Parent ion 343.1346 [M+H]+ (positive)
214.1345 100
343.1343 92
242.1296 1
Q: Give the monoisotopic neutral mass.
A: 342.1263
Q: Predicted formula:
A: C16H18N6OS
Q: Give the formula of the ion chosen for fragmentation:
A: C16H19N6OS+
Q: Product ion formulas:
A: 214.1345 C13H16N3+
Q: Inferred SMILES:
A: N#Cc1ccccc1N1CCCN(CC(=O)Nc2nncs2)CC1
Q: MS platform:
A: Bruker timsTOF Pro 2
Q: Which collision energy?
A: 20 eV
Q: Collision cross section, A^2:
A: 177.2
